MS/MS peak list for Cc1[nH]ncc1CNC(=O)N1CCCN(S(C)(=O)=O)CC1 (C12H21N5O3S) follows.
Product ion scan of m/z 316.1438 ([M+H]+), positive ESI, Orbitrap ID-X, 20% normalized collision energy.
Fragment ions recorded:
# +++ (> 30 %)
83.060; 95.060; 179.085; 234.091
# ++ (5–30 %)
222.091
# + (≤ 5 %)
223.075; 316.144
